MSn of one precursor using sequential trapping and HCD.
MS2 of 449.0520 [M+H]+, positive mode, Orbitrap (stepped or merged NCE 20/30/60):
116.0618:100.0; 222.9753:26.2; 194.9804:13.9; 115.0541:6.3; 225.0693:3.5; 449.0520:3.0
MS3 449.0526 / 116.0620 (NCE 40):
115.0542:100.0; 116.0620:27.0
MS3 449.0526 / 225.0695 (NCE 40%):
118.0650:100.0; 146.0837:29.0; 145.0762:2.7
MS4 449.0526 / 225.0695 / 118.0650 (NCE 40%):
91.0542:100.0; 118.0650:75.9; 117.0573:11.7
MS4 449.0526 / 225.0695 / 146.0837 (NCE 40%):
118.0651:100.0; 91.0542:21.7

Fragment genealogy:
C20H22BrN2O3S+, minus C11H14BrN2O3S gives C9H8+
C20H22BrN2O3S+, minus C10H9BrO gives C10H13N2O2S+, minus C2H5NO2S gives C8H8N+
C20H22BrN2O3S+, minus C10H9BrO gives C10H13N2O2S+, minus CH3O2S gives C9H10N2+
Q: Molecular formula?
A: C20H21BrN2O3S
Q: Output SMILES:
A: CS(=O)(=O)N1CCN(C(=O)C2(c3cccc(Br)c3)CC2)Cc2ccccc21
